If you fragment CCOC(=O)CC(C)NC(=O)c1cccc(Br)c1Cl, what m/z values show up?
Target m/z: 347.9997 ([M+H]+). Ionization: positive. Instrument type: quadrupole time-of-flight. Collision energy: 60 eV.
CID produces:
109.992 (17, C6H3Cl+), 152.934 (11, C6H2Br+), 188.911 (100, C6H3BrCl+), 216.909 (74, C7H3BrClO+)
